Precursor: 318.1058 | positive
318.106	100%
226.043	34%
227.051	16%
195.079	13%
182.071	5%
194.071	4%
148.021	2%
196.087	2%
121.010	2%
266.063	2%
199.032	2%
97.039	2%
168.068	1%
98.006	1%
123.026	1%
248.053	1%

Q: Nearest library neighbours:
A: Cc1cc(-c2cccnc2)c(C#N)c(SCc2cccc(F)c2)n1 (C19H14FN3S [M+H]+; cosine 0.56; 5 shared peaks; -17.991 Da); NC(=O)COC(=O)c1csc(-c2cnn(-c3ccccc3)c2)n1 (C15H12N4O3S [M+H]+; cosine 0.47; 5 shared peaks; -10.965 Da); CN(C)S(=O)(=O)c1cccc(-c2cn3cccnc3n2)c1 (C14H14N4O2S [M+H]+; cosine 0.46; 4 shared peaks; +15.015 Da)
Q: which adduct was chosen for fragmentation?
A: [M+H]+
Q: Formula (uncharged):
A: C19H15N3S
Q: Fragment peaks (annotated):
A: 227.051 C12H9N3S+; 226.043 C12H8N3S+; 195.079 C12H9N3+
Q: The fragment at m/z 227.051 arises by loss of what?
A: C7H7
Q: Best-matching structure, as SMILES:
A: Cc1ccc(Sc2c(-c3ccccc3)nc3ncccn23)cc1
Q: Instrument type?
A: Orbitrap ID-X
Q: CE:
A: NCE 20/60 merged
